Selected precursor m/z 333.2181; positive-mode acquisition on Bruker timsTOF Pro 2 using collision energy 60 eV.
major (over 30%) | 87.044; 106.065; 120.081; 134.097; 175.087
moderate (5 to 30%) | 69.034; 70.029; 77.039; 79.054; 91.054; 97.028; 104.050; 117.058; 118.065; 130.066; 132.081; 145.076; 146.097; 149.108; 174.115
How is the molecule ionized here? [M+H]+
Formulas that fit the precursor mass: C19H28N2O3 (+2.5 ppm), C19H28F4 (-5.7 ppm), C12H25FN8O2 (+7.1 ppm); 19 CHNOPSFCl formulas within 10 ppm
Which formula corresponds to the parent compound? C19H28N2O3
Annotated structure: CC(C)OC1(C(=O)N2CCCN(c3ccccc3)CC2)CCOC1
